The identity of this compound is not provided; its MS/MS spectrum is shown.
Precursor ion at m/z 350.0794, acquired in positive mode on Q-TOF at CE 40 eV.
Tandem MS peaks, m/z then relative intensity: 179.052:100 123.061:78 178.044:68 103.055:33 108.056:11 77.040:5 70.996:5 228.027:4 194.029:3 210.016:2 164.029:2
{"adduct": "[M+H]+", "formula": "C16H16FN3OS2", "smiles": "c1ccc(C(C)S(=O)Cc2csc(-c3cnn(C)c3)n2)c(F)c1"}
